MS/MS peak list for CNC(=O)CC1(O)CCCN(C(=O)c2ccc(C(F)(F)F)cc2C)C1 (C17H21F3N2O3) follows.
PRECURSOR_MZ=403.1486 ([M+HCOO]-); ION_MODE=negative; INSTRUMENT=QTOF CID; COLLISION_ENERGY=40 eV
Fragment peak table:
284.0899 1000, 159.0429 218, 266.0798 147, 124.0404 58, 214.0494 42, 241.0356 39, 201.0536 31
Ion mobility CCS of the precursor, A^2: 186.8
